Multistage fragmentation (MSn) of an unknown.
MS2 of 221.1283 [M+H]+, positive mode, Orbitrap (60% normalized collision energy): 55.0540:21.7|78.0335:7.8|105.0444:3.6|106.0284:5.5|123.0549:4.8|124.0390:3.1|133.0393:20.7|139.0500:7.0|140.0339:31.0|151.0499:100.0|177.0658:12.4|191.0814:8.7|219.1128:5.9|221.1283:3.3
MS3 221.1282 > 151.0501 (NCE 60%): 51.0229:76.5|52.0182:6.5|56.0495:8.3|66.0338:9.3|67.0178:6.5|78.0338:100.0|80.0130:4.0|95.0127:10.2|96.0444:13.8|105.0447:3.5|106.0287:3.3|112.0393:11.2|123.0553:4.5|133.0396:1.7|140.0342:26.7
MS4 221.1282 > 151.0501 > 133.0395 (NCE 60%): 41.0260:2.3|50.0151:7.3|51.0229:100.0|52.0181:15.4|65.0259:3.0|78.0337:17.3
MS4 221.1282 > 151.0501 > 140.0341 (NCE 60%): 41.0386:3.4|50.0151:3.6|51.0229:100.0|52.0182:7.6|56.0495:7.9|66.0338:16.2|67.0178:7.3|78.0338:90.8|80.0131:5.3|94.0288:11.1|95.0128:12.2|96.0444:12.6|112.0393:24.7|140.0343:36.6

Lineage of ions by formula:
C12H17N2O2+ -(C5H10)-> C7H7N2O2+ -(H2O)-> C7H5N2O+
What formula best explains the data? C12H16N2O2. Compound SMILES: CC1CCN(c2ccc(C(=O)O)cn2)CC1.
